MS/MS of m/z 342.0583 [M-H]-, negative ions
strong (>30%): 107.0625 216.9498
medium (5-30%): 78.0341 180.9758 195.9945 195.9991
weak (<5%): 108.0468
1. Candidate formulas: C12H19ClFNO5S (-0.2 ppm), C15H16Cl2FN3O (+0.4 ppm), C21H10FNO3 (+3.2 ppm), C9H19ClN5O3PS (+6.1 ppm), C10H15F6NO3S (-6.1 ppm); 96 CHNOPSFCl formulas within 10 ppm
2. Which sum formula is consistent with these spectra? C15H16Cl2FN3O
3. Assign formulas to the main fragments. 216.9498 C8H2Cl2FNO-, 78.0341 C5H4N-
4. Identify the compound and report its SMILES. CC(NC(=O)N1CCC(C#N)CC1)c1cc(F)c(Cl)cc1Cl
5. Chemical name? 4-cyano-N-[1-(2,4-dichloro-5-fluorophenyl)ethyl]piperidine-1-carboxamide
6. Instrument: Bruker timsTOF Pro 2
7. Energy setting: 60 eV
8. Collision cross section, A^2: 178.9
